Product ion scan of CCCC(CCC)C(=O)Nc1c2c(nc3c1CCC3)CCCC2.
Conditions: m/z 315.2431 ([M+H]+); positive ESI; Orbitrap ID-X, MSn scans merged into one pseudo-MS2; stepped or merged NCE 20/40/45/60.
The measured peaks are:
57.0696 [10] / 134.0963 [12] / 161.1072 [35] / 162.0913 [4] / 187.1230 [5] / 189.1385 [100] / 190.1225 [23] / 315.2431 [54]
